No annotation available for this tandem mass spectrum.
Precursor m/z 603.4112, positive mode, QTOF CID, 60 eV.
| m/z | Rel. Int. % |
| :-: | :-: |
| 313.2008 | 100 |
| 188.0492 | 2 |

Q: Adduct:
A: [2M+Na]+
Q: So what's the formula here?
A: C16H26N4O
Q: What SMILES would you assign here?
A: CCC(C)CC(=O)N(C)CC1CCCN1c1cccnn1
